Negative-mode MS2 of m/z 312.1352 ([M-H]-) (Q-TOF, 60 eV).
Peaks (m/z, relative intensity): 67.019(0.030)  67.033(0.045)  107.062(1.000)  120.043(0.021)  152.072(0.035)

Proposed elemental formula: C17H19N3O3. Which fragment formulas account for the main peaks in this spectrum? 152.072 C8H10NO2-, 107.062 C6H7N2-. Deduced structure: Cc1cc(NC(=O)C2CCCCN2C(=O)c2ccco2)ccn1.
